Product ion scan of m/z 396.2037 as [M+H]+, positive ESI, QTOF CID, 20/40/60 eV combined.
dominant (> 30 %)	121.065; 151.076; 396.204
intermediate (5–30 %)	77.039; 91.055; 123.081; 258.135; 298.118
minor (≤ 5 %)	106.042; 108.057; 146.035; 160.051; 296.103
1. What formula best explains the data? C21H25N5O3
2. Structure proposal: COc1ccc(Cn2ncc3cc(C(=O)N4CCCNCC4)cnc32)c(OC)c1
